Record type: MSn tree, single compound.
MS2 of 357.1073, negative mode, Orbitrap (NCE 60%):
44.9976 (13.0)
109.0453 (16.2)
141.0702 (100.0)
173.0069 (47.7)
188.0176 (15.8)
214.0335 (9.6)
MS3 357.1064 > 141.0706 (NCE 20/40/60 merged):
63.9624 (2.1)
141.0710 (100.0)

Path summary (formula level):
C22H17N2OS- -(C11H8N2OS)-> C11H9-
Ionized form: [M-H]-
What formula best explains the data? C22H18N2OS
Give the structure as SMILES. O=C(Cc1cccc2ccccc12)NCc1cncc(-c2ccsc2)c1
